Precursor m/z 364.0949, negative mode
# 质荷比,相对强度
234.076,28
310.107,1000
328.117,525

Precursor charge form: [M+Cl]-. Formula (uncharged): C18H19NO5. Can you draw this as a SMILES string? COc1cc(C=CC(=O)NCC(O)c2ccc(O)cc2)ccc1O. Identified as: N-Feruloyloctopamine. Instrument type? Orbitrap ID-X. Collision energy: 20% (normalized).
